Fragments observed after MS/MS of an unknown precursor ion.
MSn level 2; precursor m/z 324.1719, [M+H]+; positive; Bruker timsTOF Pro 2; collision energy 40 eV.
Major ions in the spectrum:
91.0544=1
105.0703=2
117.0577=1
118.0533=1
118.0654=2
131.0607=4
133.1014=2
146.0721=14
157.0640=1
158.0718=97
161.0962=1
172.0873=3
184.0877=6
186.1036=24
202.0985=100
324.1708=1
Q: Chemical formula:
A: C19H21N3O2
Q: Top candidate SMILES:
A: Cc1cc(C)cc(OCC(O)Cn2nccc2-c2cccnc2)c1
